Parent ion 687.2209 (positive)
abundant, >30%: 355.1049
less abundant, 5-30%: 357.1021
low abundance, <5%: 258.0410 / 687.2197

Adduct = [2M+Na]+
Formula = C15H17ClN6O
Smiles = Clc1cc(C#N)cnc1N1CCCC(O)(Cc2nncn2C)C1
Instrument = Bruker timsTOF Pro 2
Collision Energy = stepped 20/40/60 eV
Ccs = 242.8
